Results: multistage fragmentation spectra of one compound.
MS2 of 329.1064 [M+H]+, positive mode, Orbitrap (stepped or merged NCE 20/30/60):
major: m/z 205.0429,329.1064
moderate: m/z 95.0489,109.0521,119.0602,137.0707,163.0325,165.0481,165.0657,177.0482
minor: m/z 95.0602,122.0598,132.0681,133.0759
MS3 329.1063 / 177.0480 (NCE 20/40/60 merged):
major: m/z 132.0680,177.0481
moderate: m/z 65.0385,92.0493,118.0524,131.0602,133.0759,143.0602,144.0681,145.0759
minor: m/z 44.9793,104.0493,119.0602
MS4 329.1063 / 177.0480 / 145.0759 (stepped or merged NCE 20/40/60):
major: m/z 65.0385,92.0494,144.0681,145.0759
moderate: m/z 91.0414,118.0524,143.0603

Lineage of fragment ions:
C16H17N4O2S+, minus C7H8N2O2 gives C9H9N2S+, minus S gives C9H9N2+
- Which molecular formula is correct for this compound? C16H16N4O2S
- Give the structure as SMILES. Cn1c(SCC(=O)NN=Cc2ccc(C)o2)nc2ccccc21
